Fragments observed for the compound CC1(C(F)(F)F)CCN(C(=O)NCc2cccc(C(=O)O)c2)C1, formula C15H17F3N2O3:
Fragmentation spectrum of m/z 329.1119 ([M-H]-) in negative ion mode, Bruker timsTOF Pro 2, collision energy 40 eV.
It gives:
mass = 68.996 97.034 104.051 112.056 132.047 134.048 176.035 195.075
Rel. Int. = 180 215 1000 776 782 114 184 605
Ion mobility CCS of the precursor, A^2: 172.1
